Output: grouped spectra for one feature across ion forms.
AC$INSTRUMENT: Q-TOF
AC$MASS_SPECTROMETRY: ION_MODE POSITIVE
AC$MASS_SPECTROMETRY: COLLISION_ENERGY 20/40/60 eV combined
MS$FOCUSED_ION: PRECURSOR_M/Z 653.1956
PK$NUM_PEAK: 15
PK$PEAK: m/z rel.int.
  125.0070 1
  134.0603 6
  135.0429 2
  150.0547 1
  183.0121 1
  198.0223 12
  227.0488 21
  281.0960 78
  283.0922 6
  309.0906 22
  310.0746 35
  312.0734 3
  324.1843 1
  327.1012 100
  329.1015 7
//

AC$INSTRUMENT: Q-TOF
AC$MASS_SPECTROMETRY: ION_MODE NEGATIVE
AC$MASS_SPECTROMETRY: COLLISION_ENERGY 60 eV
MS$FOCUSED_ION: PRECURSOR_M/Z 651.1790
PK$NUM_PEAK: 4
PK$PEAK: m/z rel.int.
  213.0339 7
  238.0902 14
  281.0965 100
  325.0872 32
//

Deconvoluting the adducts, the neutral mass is 326.0942 from 653.1956 as [2M+H]+, 326.0931 from 651.1790 as [2M-H]-.
- Deduce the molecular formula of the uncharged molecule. C14H18N2O5S
- What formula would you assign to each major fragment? from the [2M-H]- precursor, 281.0965 C13H17N2O3S-, 238.0902 C12H16NO2S-, 213.0339 C8H9N2O3S-
- Compound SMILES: Cc1ccc(S(=O)(=O)N2CCCC(C(=O)O)C2)cc1C(N)=O
